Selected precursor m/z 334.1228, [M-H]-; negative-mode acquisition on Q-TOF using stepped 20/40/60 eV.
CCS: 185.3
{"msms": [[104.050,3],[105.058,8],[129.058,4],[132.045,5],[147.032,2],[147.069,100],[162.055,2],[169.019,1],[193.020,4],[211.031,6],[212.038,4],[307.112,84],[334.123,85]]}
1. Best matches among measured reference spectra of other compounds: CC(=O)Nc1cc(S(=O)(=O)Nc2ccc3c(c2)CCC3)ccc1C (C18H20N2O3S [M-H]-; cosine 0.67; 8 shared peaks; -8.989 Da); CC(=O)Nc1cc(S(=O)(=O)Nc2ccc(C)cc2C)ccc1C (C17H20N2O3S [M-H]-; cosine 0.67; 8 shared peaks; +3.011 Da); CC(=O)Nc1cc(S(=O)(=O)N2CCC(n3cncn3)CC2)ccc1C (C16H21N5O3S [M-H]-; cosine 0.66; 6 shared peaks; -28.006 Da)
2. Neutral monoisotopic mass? 335.1304
3. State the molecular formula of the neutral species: C16H21N3O3S
4. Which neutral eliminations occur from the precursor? CHN (hydrogen cyanide) to 307.112
5. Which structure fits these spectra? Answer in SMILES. CC(=O)Nc1cc(S(=O)(=O)N(C)C(C)(C#N)C2CC2)ccc1C
